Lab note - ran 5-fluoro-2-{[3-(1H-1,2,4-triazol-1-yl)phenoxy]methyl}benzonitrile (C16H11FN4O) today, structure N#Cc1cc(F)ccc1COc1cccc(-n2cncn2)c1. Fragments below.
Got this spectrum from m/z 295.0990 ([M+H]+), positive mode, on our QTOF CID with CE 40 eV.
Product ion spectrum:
- MAJOR [above 30% of base peak]: 161.059 [C8H7N3O+]	133.064	79.042
- MODERATE [5-30%]: 106.053	134.041 [C8H5FN+]	132.056
- MINOR [below 5%]: 92.026	198.072 [C13H9FN+]
CCS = 166.2
